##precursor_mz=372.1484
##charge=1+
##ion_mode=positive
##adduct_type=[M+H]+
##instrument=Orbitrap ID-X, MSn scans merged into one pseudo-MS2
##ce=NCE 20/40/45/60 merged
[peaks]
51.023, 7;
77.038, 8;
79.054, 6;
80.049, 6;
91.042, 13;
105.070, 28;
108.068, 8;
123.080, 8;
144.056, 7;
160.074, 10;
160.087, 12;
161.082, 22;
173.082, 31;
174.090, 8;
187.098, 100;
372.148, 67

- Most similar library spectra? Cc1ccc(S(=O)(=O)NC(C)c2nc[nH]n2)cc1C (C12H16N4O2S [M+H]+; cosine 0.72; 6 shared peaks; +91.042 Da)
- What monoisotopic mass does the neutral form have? 371.1416
- Candidate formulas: C18H21N5O2S (-1.3 ppm), C10H23ClFN9OS (-2.0 ppm), C17H25NO6S (+2.3 ppm); 37 CHNOPSFCl formulas within 5 ppm
- What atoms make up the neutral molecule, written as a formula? C18H21N5O2S
- Fragment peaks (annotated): 187.098 C10H11N4+, 173.082 C9H9N4+, 105.070 C8H9+
- How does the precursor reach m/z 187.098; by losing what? C8H11NO2S
- Predicted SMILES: Cc1ccc(C)c(S(=O)(=O)NCCNc2ccc(-n3cccc3)nn2)c1
